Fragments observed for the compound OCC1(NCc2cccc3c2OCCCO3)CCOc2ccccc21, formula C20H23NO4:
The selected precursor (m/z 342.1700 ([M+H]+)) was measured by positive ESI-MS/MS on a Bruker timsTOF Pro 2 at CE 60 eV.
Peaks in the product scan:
|peak_mz|RA %|label|
|:---|:---|:---|
|77.0393|16.5|C6H5+|
|91.0551|26.6|C7H7+|
|107.0500|100.0|C7H7O+|
|115.0549|43.6|C9H7+|
|117.0705|52.7|C9H9+|
|135.0448|44.7|C8H7O2+|
|145.0654|28.9|C10H9O+|
|163.0753|17.6|C10H11O2+|
CCS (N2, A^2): 178.8
